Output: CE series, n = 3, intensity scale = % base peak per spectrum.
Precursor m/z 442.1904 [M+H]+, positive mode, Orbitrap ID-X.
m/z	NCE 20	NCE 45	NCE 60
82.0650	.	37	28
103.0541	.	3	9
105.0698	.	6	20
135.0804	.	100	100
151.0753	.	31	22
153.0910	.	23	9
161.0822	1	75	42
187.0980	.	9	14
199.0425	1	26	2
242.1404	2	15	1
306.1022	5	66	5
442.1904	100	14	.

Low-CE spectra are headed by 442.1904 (C22H28N5O3S+); high-CE spectra are headed by 135.0804 (C9H11O+).
fragments	306.1022 C13H16N5O2S+; 242.1404 C13H16N5+; 199.0425 C9H11O3S+; 187.0980 C10H11N4+; 161.0822 C8H9N4+; 135.0804 C9H11O+; 105.0698 C8H9+; 82.0650 C5H8N+
formula	C22H27N5O3S
smiles	COc1cc(C)c(S(=O)(=O)N2CCC(c3nnc4ccc(C5CC5)nn34)CC2)cc1C
